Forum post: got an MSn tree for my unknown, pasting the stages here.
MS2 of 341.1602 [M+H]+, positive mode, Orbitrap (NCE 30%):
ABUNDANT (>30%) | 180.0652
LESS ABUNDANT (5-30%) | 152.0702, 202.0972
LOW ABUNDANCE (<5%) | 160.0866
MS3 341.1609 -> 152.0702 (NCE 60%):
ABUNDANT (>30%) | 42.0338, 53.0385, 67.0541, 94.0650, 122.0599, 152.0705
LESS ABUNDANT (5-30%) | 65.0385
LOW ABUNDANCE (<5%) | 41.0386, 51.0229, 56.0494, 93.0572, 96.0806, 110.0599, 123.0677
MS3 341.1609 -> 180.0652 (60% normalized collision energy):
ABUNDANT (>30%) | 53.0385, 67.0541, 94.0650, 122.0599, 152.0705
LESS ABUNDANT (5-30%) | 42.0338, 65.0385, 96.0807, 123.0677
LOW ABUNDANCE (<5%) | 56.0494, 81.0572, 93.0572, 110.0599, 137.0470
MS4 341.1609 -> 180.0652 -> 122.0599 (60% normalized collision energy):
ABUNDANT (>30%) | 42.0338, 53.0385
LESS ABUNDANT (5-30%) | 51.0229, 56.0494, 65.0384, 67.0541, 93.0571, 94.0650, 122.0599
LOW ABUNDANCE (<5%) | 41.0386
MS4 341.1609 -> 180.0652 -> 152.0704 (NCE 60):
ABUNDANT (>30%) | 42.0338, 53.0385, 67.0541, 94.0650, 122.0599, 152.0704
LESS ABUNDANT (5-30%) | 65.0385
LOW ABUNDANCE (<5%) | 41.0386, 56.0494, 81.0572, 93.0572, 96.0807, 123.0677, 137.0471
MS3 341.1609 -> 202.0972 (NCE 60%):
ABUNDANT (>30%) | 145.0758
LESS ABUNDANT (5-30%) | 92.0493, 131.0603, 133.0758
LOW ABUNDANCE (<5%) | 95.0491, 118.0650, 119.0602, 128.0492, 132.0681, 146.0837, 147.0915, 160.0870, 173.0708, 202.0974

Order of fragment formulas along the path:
C18H21N4O3+ -(C10H11N3O)-> C8H10NO2+
C18H21N4O3+ -(C9H11N3)-> C9H10NO3+ -(C2H2O2)-> C7H8NO+
C18H21N4O3+ -(C9H11N3)-> C9H10NO3+ -(CO)-> C8H10NO2+
C18H21N4O3+ -(C7H9NO2)-> C11H12N3O+
Q: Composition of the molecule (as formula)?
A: C18H20N4O3
Q: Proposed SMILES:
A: COc1cn(CC(=O)NCc2nc3ccccc3n2C)c(C)cc1=O
